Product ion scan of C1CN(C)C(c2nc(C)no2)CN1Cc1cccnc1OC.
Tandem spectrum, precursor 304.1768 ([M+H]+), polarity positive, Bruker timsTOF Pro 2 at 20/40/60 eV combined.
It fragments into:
92.050 53 C6H6N+
94.066 10 C6H8N+
98.085 13 C5H10N2+
99.092 4 C5H11N2+
122.061 50 C7H8NO+
220.145 100 C12H18N3O+
304.178 12 C15H22N5O2+
